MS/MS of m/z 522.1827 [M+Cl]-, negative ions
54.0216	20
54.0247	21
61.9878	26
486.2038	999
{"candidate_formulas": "C26H26FN7O2 (+0.2 ppm), C31H31F2NS (-2.5 ppm), C16H33ClF2N9O2P (-3.8 ppm), C34H27F2N (+4.4 ppm); 113 CHNOPSFCl formulas within 5 ppm", "formula": "C26H26FN7O2", "name": "Avitinib", "smiles": "C=CC(=O)Nc1cccc(Oc2nc(Nc3ccc(N4CCN(C)CC4)c(F)c3)nc3[nH]ccc23)c1", "instrument": "Orbitrap ID-X", "collision_energy": "NCE 20%"}
